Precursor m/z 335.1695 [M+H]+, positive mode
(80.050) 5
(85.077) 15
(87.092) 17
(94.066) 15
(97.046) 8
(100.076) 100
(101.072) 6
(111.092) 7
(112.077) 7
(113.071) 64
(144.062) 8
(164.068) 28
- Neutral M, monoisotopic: 334.1617
- Identify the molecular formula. C14H21F3N4O2
- Fragmentation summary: 164.068 C7H9F3N+, 113.071 C5H9N2O+, 100.076 C5H10NO+, 87.092 C4H11N2+, 85.077 C4H9N2+
- SMILES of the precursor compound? CN1CCN(C(=O)NCC23CNCC2(C(F)(F)F)C3)CCC1=O
- Instrument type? Bruker timsTOF Pro 2
- CE: 60 eV
- CCS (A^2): 163.6
